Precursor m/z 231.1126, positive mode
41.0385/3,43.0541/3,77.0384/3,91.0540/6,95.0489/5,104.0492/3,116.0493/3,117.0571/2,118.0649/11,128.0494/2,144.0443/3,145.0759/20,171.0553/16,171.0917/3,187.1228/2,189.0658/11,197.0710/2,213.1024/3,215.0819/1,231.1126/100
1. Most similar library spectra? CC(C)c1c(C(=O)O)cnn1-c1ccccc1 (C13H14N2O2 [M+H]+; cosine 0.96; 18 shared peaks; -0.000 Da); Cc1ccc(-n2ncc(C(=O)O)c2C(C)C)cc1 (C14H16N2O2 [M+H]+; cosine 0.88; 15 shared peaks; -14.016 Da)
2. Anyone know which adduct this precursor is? [M+H]+
3. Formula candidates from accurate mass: C13H14N2O2 (-0.9 ppm), C10H18ClF3 (+1.8 ppm), C5H16ClFN6O (-2.1 ppm); 7 CHNOPSFCl formulas within 5 ppm
4. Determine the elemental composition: C13H14N2O2
5. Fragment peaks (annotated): 189.0658 C10H9N2O2+, 171.0553 C10H7N2O+, 145.0759 C9H9N2+
6. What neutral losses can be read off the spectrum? C3H6 (propene) to 189.0658
7. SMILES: CC(C)c1nn(-c2ccccc2)cc1C(=O)O
8. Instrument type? Orbitrap ID-X
9. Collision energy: stepped or merged NCE 20/45/60
